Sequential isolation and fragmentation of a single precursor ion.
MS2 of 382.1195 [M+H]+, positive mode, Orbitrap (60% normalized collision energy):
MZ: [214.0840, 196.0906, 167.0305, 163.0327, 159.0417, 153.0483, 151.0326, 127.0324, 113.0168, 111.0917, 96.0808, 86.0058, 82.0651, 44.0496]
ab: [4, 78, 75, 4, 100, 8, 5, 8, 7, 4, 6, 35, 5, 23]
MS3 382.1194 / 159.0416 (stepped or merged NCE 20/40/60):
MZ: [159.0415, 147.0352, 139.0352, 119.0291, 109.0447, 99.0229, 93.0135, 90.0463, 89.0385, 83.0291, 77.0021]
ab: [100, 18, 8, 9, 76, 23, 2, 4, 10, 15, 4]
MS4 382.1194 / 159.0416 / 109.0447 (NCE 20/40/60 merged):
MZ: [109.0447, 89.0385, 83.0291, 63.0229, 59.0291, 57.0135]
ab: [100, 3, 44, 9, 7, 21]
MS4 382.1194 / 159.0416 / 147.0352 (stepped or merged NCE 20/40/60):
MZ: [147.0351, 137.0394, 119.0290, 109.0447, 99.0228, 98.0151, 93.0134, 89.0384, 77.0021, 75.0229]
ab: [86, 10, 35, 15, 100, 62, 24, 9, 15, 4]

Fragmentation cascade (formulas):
C18H19F3N3OS+, minus C10H13N3OS gives C8H6F3+, minus CF2 gives C7H6F+
Give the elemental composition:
C18H18F3N3OS
Name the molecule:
1-[5-(1,3-thiazol-2-yl)-octahydropyrrolo[3,4-c]pyrrol-2-yl]-2-[4-(trifluoromethyl)phenyl]ethan-1-one
Can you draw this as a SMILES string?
O=C(Cc1ccc(C(F)(F)F)cc1)N1CC2CN(c3nccs3)CC2C1
